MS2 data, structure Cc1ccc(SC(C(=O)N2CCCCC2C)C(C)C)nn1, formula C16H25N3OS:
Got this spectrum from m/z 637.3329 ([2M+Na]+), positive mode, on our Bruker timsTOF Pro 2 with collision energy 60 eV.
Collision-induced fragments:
BEGIN PEAKS
149.0160	5
204.1369	11
231.0573	14
330.1610	100
END PEAKS
CCS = 244.6
